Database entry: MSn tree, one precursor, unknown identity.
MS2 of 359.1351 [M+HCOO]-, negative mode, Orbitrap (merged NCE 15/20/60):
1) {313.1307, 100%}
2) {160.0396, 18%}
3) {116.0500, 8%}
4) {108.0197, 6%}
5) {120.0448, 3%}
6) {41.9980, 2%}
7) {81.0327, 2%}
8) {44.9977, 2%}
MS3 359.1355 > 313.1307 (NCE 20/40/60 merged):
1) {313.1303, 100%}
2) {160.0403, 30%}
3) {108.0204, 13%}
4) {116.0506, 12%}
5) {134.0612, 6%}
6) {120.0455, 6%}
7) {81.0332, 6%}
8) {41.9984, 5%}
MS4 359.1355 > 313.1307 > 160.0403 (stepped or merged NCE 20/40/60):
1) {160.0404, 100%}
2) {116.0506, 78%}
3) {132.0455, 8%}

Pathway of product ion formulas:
C17H19N4O5- -(CH2O2)-> C16H17N4O3- -(C7H11N3O)-> C9H6NO2-
1. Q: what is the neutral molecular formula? C16H18N4O3
2. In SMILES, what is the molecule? O=C(CNC(=O)c1ccccc1)Nc1cnn(C2CCOC2)c1
